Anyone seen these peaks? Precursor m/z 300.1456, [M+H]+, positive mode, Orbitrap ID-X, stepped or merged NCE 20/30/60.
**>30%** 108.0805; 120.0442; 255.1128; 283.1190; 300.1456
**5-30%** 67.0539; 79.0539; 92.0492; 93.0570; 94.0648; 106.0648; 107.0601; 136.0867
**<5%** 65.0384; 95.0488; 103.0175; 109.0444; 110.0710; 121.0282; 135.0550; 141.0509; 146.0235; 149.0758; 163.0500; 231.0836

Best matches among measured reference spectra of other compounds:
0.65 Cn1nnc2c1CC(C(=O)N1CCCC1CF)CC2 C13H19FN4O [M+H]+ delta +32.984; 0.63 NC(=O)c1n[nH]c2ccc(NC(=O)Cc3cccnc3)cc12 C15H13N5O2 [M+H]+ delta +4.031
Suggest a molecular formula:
C15H17N5O2
Equivalents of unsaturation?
10
Which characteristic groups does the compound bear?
amide; benzene ring
Q: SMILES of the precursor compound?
NC(=O)c1ccc(NC(=O)C2CCc3nnn(C)c3C2)cc1
